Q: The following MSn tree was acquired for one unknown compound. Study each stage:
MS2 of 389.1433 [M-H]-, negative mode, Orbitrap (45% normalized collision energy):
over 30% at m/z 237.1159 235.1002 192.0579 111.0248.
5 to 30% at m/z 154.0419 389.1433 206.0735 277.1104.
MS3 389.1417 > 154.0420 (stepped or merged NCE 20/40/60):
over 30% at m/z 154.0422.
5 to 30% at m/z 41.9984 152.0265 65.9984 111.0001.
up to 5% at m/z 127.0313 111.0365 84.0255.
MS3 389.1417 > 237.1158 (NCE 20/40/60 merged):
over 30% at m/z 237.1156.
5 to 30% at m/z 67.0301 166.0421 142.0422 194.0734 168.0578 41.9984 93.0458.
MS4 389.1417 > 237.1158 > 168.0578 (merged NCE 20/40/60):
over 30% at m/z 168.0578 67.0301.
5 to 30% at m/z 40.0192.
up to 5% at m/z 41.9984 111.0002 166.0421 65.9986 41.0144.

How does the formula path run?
C19H19F2N4O3- -(C13H14FNO2)-> C6H5FN3O-
C19H19F2N4O3- -(C8H5FO2)-> C11H14FN4O- -(C4H7N)-> C7H7FN3O-
Proposed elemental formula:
C19H20F2N4O3
Enter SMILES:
Cc1nc(N2CC3CN(C(=O)COc4ccccc4F)CC3C2)[nH]c(=O)c1F
